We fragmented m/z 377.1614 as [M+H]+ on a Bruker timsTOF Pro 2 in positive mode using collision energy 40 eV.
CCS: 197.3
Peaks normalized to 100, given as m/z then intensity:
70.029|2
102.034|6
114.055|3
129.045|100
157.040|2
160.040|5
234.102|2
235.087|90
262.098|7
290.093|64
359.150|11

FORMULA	C21H20N4O3
SMILES	Cc1ccc(NC(=O)c2cnc3ccccc3n2)cc1C(=O)N1CCOCC1
